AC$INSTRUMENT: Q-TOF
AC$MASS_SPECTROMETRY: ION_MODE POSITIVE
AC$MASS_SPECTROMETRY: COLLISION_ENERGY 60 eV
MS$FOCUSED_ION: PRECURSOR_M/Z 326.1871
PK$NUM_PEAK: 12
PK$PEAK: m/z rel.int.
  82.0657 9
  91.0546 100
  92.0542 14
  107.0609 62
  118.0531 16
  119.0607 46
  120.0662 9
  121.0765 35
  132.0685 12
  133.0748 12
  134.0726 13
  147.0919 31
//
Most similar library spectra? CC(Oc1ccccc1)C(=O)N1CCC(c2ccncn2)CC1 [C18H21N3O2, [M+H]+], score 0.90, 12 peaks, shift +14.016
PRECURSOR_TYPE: [M+H]+
Monoisotopic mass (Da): 325.1790
Which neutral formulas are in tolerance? C11H25ClFN7O (+1.6 ppm), C19H23N3O2 (+2.4 ppm), C14H29FNO4P (-6.1 ppm), C16H27N3O2S (-7.9 ppm), C24H23N (-9.9 ppm); 28 CHNOPSFCl formulas within 10 ppm
So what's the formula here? C19H23N3O2
Determine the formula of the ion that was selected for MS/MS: C19H24N3O2+
Double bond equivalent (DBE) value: 10
Please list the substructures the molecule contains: amide; benzene ring; piperidine; pyrimidine
Identify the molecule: 2-(4-methylphenoxy)-1-[4-(pyrimidin-4-yl)piperidin-1-yl]propan-1-one
Propose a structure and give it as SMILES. Cc1ccc(OC(C)C(=O)N2CCC(c3ccncn3)CC2)cc1
